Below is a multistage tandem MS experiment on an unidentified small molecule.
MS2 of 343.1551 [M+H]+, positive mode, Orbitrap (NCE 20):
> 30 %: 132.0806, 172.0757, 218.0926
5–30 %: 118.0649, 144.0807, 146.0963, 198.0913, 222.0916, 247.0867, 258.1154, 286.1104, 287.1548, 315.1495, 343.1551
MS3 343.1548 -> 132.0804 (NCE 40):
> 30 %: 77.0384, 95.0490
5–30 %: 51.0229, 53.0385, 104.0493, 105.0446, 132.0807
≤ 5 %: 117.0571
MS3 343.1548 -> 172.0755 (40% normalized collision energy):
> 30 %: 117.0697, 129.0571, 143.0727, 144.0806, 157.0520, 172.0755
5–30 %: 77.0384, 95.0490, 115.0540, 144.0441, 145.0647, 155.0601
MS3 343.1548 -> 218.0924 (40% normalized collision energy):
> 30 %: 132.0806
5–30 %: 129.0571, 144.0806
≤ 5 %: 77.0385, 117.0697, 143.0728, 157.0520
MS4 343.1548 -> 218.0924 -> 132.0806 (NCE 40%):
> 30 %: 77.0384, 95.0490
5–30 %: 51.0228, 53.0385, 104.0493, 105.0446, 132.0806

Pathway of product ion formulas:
C21H19N4O+ -(C10H9N3)-> C11H10NO+
- MolecularFormula: C21H18N4O
- 2D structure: CCc1c(C(=O)Nc2ccc3ccccc3c2)nnn1-c1ccccc1
